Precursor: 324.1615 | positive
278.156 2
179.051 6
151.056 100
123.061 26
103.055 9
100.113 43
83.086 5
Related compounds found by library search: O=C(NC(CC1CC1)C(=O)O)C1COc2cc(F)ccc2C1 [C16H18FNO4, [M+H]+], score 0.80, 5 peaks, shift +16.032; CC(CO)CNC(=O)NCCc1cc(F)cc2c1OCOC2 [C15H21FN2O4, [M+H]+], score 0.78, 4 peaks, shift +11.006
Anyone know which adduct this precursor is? [M+H]+
Which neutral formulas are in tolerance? C17H22FNO4 (+2.9 ppm), C13H27ClN3O2P (+4.0 ppm), C14H26FNO4S (-7.5 ppm), C10H19F2N7O3 (+7.7 ppm), C12H25N3O5S (+8.5 ppm); 30 CHNOPSFCl formulas within 10 ppm
Molecular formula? C17H22FNO4
Rings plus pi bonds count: 7
SMILES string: c1(F)ccc2c(c1)OCC(C(=O)NCC(CC)(CC)C(=O)O)C2
MS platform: Bruker timsTOF Pro 2
Which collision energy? 40 eV
Collision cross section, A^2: 167.8
